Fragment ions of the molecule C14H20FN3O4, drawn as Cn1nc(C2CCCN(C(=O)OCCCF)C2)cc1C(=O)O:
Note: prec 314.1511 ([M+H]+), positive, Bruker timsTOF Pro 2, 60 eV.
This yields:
LOW ABUNDANCE | 94.0655 [C6H8N+],119.0603 [C7H7N2+],121.0761 [C7H9N2+],132.0684 [C8H8N2+],147.0567,147.0923,165.0668
LESS ABUNDANT | 80.0498 [C5H6N+],95.0611,106.0648 [C7H8N+],133.0762 [C8H9N2+]
ABUNDANT | 139.0506 [C6H7N2O2+]
